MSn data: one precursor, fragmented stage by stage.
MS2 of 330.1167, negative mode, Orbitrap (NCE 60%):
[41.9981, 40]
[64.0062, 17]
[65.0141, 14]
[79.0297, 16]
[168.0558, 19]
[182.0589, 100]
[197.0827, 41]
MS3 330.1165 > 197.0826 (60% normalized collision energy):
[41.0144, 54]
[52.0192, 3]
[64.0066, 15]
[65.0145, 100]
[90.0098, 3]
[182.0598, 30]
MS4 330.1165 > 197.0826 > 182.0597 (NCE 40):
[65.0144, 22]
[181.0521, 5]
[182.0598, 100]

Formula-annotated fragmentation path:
C16H14F2N5O- -(C5H5F2NO)-> C11H9N4- -(CH3)-> C10H6N4-
Adduct:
[M-H]-
Composition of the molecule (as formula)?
C16H15F2N5O
Any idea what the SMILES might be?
Cn1nc(-c2ccccc2)c2c(NC(=O)C3CC3C(F)F)[nH]nc21
